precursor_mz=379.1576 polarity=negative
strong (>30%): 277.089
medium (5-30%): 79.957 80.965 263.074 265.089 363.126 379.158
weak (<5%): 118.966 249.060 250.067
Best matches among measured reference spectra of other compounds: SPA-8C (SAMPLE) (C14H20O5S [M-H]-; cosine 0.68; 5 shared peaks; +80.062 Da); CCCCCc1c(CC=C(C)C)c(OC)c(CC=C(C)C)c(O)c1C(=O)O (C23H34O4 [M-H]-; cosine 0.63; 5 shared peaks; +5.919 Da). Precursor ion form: [M-H]-. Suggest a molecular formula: C20H28O5S. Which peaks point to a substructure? 79.957 = SO3 radical anion. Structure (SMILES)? CC(C)c1cc2c(cc1S(=O)(=O)O)C1(C)CCCC(C)(C(=O)O)C1CC2. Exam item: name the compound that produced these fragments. Ecabet. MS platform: Orbitrap ID-X. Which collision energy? 75% (normalized).
